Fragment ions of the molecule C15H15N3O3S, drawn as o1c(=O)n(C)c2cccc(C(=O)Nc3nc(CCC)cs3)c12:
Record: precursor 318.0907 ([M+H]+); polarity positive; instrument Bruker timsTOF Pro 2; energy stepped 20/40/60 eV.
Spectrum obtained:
92.0505 5 C6H6N+
93.0346 2
120.0452 38 C7H6NO+
148.0400 10 C8H6NO2+
176.0352 96 C9H6NO3+
300.0811 10 C15H14N3O2S+
318.0914 100 C15H16N3O3S+
CCS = 174.4
